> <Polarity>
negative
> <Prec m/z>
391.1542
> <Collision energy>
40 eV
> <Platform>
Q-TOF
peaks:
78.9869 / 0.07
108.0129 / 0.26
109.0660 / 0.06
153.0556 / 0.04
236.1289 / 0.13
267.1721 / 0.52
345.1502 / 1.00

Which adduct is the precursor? [M+HCOO]-. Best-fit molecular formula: C15H26N2O5S. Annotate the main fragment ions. 345.1502 C15H25N2O5S-; 267.1721 C14H23N2O3-; 236.1289 C13H18NO3-; 153.0556 C8H9O3-; 109.0660 C7H9O-; 108.0129 C2H6NO2S-; 78.9869 CH3O2S-. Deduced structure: CN(C1CCN(C(=O)C2CCCC(C(=O)O)C2)CC1)S(C)(=O)=O.
